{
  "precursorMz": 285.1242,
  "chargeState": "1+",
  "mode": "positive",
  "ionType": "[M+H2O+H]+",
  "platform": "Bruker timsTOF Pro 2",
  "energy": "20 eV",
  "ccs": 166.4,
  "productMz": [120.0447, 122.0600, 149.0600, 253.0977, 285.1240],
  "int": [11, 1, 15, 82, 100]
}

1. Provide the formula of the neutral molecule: C13H15FN2O3
2. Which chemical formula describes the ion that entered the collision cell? C13H18FN2O4+
3. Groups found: amide; lactam; phenol; benzene ring; aryl fluoride
4. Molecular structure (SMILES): c1(NC(=O)CN2CCCCC2=O)cc(F)ccc1O
